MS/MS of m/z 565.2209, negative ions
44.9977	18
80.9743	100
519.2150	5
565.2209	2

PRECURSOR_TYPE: [M+HCOO]-. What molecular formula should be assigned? C28H37ClO7. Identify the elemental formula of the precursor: C29H38ClO9-. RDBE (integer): 10. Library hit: Beclomethasone dipropionate. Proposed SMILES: CCC(=O)OCC(=O)C1(OC(=O)CC)C(C)CC2C3CCC4=CC(=O)C=CC4(C)C3(Cl)C(O)CC21C. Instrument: Orbitrap ID-X. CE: NCE 15.
